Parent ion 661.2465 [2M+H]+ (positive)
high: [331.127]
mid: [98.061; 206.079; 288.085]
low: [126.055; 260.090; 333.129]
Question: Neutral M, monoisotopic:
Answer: 330.1191
Question: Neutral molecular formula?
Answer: C15H17F3N2O3
Question: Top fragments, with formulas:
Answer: 288.085 C13H13F3NO3+, 206.079 C9H11F3NO+, 98.061 C5H8NO+
Question: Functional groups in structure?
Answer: amide; lactam; benzene ring; trifluoromethyl
Question: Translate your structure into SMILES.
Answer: Cc1ccc(NC(=O)C2CC(=O)N(C)C2)c(OCC(F)(F)F)c1
Question: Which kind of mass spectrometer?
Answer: Bruker timsTOF Pro 2
Question: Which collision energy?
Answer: 20/40/60 eV combined
Question: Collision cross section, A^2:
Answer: 236.9
